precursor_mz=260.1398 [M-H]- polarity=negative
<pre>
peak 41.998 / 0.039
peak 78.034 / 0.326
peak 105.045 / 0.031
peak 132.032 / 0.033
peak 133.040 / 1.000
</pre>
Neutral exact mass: 261.1477. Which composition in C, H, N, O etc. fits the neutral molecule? C14H19N3O2. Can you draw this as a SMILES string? Cc1cc(C#N)c(=O)[nH]c1C(=O)NCCCC(C)C. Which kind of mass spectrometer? Orbitrap ID-X. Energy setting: NCE 60%.
